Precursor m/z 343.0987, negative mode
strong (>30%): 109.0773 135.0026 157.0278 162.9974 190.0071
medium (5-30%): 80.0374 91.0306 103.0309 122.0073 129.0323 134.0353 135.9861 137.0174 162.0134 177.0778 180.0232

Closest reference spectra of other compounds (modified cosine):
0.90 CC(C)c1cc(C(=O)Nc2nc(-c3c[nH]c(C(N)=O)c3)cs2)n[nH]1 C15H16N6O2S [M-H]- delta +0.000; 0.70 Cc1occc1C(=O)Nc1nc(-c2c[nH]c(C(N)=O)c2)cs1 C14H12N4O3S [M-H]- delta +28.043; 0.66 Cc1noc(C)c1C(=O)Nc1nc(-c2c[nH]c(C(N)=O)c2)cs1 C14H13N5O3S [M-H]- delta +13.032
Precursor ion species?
[M-H]-
What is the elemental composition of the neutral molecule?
C15H16N6O2S
What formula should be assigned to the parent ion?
C15H15N6O2S-
Major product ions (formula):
190.0071 C8H4N3OS-, 162.0134 C7H4N3S-, 134.0353 C6H4N3O-, 109.0773 C6H9N2-, 103.0309 C6H3N2-, 91.0306 C5H3N2-, 80.0374 C4H4N2-
Which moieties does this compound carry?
amide, pyrazole, thiazole
Propose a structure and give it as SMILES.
CCCc1cc(C(=O)Nc2nc(-c3c[nH]c(C(N)=O)c3)cs2)[nH]n1
MS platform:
Bruker timsTOF Pro 2
Collision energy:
60 eV
CCS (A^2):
192.1
